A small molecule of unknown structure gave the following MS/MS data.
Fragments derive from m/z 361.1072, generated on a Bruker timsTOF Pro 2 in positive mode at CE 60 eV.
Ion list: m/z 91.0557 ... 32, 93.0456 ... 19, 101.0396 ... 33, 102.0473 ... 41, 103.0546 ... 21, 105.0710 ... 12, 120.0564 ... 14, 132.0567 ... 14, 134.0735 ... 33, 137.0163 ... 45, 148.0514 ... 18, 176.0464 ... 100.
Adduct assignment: [M+H]+
Assigned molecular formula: C17H17ClN4O3
What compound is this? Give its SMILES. COCC(NC(=O)c1cnc2c(cnn2C)c1O)c1ccc(Cl)cc1
Proper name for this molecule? N-[1-(4-chlorophenyl)-2-methoxyethyl]-4-hydroxy-1-methyl-1H-pyrazolo[3,4-b]pyridine-5-carboxamide
